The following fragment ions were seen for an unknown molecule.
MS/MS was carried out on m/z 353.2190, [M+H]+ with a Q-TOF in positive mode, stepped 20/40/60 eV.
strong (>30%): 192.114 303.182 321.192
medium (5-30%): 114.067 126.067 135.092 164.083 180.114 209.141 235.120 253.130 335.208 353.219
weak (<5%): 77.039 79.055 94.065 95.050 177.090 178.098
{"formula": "C17H28N4O4", "groups": "amide; alcohol; methoxy", "smiles": "COC1(CC(=O)NCC2CC(c3nn(C)c(=O)n3C)CC2O)CCC1"}
